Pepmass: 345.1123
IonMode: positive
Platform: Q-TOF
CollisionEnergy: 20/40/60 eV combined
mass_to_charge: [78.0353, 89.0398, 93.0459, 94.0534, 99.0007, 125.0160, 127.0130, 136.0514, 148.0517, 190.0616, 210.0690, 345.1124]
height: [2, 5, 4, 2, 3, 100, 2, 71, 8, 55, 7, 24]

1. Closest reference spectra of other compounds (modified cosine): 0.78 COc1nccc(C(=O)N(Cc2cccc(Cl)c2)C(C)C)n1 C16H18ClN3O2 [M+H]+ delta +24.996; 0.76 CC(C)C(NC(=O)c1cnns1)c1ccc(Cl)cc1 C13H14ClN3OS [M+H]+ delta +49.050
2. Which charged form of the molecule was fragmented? [M+H]+
3. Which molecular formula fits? C17H17ClN4O2
4. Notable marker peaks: 125.0160 = chlorobenzyl
5. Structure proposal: O=c1n(CCC(=O)N(C)Cc2ccc(Cl)cc2)nc2ccccn12
